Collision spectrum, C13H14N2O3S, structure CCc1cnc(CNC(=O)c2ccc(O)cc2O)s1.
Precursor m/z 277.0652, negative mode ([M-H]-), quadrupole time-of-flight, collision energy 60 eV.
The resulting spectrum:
{(78.0347,19)  (81.9753,43) [C3NS-]  (82.9834,57) [C3HNS-]  (90.0368,18)  (91.0192,100) [C6H3O-]  (108.0211,8) [C6H4O2-]  (112.0217,15) [C5H6NS-]  (134.0239,19) [C7H4NO2-]}
